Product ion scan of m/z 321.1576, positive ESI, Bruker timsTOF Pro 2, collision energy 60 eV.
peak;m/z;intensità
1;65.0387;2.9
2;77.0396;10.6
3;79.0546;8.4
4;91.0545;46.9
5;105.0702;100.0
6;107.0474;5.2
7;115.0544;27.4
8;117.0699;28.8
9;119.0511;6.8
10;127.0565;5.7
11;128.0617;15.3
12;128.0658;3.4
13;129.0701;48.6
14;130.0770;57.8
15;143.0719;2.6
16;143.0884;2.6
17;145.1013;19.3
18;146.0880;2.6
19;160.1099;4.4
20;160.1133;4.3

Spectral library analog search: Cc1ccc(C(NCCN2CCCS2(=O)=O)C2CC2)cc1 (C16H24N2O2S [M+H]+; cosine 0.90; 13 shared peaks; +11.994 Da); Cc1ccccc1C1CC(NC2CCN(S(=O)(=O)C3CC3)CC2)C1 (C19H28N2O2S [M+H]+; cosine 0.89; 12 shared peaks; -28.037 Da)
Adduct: [M+Na]+
Which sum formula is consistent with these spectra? C18H22N2O2
Give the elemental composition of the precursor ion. C18H22N2NaO2+
Fragment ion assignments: 129.0701 C10H9+, 117.0699 C9H9+, 115.0544 C9H7+, 105.0702 C8H9+, 91.0545 C7H7+
Count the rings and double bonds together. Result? 9
Can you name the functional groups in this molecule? amide; benzene ring; pyrrolidine
Structure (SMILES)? Cc1cccc(C2CCCN2C(=O)c2cc(C(C)C)on2)c1
Molecule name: 3-[2-(3-methylphenyl)pyrrolidine-1-carbonyl]-5-(propan-2-yl)-1,2-oxazole
